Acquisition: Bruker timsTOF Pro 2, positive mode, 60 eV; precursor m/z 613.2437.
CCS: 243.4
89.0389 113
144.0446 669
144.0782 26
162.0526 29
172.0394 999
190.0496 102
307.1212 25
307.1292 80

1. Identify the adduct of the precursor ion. [2M+H]+
2. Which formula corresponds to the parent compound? C16H16F2N2O2
3. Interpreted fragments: 172.0394 C10H6NO2+, 144.0446 C9H6NO+
4. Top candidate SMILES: CC1CCC(F)(F)CN1C(=O)c1cc2ccccc2c(=O)[nH]1
